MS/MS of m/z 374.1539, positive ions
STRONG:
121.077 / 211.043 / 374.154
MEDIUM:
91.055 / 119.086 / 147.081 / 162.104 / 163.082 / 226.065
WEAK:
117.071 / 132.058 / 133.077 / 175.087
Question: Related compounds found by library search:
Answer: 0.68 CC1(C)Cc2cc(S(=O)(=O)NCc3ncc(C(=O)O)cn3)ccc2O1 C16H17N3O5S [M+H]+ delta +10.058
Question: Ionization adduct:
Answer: [M+H]+
Question: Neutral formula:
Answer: C19H23N3O3S
Question: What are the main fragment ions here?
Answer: 211.043 C10H11O3S+, 162.104 C9H12N3+, 147.081 C10H11O+, 121.077 C7H9N2+, 91.055 C7H7+
Question: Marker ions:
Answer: 91.055 = benzyl/tropylium
Question: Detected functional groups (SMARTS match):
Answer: sulfonamide, benzene ring, piperidine, pyrimidine
Question: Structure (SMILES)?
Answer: CC1(C)Cc2cc(S(=O)(=O)N3CCC(c4ccncn4)CC3)ccc2O1
Question: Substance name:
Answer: 4-{1-[(2,2-dimethyl-2,3-dihydro-1-benzofuran-5-yl)sulfonyl]piperidin-4-yl}pyrimidine
Question: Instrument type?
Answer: Bruker timsTOF Pro 2
Question: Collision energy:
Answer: stepped 20/40/60 eV
Question: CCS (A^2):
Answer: 191.4
